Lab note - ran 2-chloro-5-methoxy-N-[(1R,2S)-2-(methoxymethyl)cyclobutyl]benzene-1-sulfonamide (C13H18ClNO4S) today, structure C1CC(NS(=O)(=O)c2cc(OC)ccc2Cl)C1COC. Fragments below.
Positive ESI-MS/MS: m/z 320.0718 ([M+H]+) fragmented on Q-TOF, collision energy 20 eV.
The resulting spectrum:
strong (>30%): 67.0542 99.0807 141.0104 204.9722 221.9985 288.0456
medium (5-30%): 65.0389 69.0698 81.0697
weak (<5%): 82.0653
CCS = 164.8
